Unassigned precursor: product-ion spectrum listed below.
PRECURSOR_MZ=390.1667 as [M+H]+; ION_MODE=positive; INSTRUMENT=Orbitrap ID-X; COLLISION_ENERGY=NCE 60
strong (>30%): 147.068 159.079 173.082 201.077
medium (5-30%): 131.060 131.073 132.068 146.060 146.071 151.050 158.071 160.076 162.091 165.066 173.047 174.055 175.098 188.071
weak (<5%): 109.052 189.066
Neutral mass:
389.1600
What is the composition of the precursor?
C20H20N7O2+
m/z 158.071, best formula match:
C9H8N3+
What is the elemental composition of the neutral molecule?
C20H19N7O2
Please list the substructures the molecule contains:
amide, methoxy, benzene ring, pyridine, imidazole
Annotated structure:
COc1ccc(-n2nnc(C(=O)NCc3ccnc(-n4ccnc4)c3)c2C)cc1
